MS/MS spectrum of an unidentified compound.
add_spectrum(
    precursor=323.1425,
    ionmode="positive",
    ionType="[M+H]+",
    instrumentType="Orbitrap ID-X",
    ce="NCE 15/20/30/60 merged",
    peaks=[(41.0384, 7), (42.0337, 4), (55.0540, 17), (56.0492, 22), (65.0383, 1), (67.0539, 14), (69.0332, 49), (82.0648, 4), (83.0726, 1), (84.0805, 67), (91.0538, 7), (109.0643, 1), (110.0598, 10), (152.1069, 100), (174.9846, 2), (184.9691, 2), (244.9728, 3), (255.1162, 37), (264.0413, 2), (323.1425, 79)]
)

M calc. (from [M+H]+): 323.1425 - 1.0073 = 322.1352 Da
Of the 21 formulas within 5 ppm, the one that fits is C16H22N2O3S (+0.3 ppm, RDBE 7).
Candidate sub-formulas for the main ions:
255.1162 C12H19N2O2S+, loss of C4H4O
152.1069 C9H14NO+, loss of C7H9NO2S
84.0805 C5H10N+, loss of C11H13NO3S; tetrahydropyridinium (piperidine type)
69.0332 C4H5O+, loss of C12H18N2O2S
67.0539 C5H7+, loss of C11H16N2O3S
56.0492 C3H6N+, loss of C13H17NO3S
55.0540 C4H7+, loss of C12H16N2O3S
The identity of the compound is N1(C(=O)C2CC2)CCC(NS(=O)(=O)c2ccccc2C)CC1, formula C16H22N2O3S.
